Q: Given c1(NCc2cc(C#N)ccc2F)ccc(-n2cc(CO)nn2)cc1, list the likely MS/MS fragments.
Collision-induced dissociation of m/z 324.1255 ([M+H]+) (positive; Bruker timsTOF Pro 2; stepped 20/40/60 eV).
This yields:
Mz = [107.029,117.058,134.041,144.069,157.076,251.098,278.109,324.127]
height = [24,56,71,100,18,15,97,21]
label = ["C7H4F+","","C8H5FN+","","","","","C17H15FN5O+"]
Ion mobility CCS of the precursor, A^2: 185.9
